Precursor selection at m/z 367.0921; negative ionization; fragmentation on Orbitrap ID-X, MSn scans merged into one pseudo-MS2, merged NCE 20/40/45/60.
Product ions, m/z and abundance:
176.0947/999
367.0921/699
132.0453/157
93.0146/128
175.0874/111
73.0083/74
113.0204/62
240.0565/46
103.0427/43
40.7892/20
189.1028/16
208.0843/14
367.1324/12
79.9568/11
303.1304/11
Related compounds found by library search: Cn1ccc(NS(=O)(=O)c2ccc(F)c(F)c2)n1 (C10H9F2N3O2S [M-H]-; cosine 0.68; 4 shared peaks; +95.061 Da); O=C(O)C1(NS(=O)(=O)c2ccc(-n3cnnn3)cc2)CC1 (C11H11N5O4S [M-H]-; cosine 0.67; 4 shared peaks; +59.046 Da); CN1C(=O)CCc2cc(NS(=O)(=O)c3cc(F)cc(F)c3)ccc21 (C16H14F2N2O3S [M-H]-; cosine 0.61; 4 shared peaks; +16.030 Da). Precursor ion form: [M-H]-. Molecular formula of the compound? C17H18F2N2O3S. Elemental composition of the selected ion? C17H17F2N2O3S-. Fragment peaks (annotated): 176.0947 C10H12N2O-; 132.0453 C8H6NO-; 93.0146 C6H2F-. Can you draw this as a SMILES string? CN(C)C(=O)Cc1ccc(NS(=O)(=O)Cc2cc(F)cc(F)c2)cc1.
